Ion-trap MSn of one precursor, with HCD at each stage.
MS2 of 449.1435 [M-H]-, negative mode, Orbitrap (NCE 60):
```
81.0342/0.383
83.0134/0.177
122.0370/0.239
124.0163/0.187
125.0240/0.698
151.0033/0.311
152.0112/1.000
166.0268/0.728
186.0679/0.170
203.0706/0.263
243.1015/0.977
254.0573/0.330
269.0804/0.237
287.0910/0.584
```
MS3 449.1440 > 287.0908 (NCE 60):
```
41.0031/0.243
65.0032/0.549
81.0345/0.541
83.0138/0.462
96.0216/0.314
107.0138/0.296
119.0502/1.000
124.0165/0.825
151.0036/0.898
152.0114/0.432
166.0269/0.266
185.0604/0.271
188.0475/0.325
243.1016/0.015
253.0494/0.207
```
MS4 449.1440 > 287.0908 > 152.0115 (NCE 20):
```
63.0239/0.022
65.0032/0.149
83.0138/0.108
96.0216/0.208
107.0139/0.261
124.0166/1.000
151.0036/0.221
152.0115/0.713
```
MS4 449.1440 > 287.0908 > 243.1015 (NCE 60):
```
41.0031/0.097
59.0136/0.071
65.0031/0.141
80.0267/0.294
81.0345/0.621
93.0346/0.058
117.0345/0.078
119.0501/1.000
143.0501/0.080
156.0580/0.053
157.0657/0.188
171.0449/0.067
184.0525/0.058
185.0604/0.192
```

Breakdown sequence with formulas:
C22H25O10- -(C6H10O5)-> C16H15O5- -(CO2)-> C15H15O3-
FORMULA	C22H26O10
NP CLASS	Shikimates and Phenylpropanoids > Flavonoids
SMILES	COc1cc(O)c(C(=O)CCc2ccc(O)cc2)c(OC2OC(CO)C(O)C(O)C2O)c1
NAME	Asebotin
